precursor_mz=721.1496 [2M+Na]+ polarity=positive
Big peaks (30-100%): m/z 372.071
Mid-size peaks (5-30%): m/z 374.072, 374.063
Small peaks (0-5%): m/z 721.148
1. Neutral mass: 349.0806
2. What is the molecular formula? C17H19NO3S2
3. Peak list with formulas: 372.071 C17H19NNaO3S2+
4. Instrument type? Bruker timsTOF Pro 2
5. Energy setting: 20 eV
6. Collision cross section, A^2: 254.1
